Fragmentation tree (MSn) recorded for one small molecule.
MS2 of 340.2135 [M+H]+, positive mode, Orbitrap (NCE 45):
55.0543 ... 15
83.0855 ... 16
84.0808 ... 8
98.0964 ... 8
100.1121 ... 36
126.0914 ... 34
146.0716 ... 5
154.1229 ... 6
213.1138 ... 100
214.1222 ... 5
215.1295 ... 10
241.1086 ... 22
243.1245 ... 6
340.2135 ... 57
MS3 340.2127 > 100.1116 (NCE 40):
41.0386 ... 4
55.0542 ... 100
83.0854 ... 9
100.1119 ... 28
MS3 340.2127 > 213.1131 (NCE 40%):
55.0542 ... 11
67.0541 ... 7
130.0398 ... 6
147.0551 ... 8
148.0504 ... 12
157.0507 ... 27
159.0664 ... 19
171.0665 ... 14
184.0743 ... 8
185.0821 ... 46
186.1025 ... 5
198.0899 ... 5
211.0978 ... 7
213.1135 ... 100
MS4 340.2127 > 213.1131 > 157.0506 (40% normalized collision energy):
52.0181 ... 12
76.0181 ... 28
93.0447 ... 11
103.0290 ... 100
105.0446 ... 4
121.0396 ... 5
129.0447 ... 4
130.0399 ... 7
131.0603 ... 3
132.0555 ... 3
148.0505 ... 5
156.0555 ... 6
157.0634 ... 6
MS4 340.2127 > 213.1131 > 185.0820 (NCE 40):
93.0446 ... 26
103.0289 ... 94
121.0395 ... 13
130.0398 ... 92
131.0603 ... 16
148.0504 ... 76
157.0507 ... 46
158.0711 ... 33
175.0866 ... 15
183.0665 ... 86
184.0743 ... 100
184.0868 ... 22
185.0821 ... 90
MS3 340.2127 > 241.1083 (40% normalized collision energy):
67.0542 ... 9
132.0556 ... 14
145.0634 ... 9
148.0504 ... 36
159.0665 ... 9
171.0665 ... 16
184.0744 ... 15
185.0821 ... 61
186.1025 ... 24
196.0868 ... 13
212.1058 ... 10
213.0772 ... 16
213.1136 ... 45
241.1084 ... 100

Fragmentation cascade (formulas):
C19H26N5O+ -(C13H12N4O)-> C6H14N+
C19H26N5O+ -(C7H13NO)-> C12H13N4+ -(C4H8)-> C8H5N4+
C19H26N5O+ -(C7H13NO)-> C12H13N4+ -(C2H4)-> C10H9N4+
C19H26N5O+ -(C6H13N)-> C13H13N4O+
Q: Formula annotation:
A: C19H25N5O
Q: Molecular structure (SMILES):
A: CC1CCCN(C(=O)C2CCCN(c3cnc4nccnc4c3)C2)C1
Q: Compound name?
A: 3-(3-METHYLPIPERIDINE-1-CARBONYL)-1-{PYRIDO[2,3-B]PYRAZIN-7-YL}PIPERIDINE
